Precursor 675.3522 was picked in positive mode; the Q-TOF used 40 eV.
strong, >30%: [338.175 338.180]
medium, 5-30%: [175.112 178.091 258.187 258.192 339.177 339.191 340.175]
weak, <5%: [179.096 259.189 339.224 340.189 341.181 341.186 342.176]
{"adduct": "[2M+H]+", "formula": "C18H27NO3S", "fragments": "338.180 C18H28NO3S+; 258.187 C17H24NO+; 178.091 C7H16NO2S+; 175.112 C12H15O+", "smiles": "O=S(C)(=O)C1CCCC(NC(=O)C(CCC)c2ccccc2)C1"}
